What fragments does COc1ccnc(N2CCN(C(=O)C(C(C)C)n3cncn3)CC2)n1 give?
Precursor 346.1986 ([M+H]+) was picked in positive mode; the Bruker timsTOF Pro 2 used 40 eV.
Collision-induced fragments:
m/z 83.050 : 6, 109.040 : 8, 124.088 : 2, 126.067 : 7, 126.092 : 3, 150.067 : 3, 152.082 : 89, 163.075 : 2, 178.062 : 2, 178.098 : 44, 179.094 : 49, 193.109 : 6, 195.125 : 49, 221.104 : 100, 277.166 : 2.
Collision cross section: 174.7
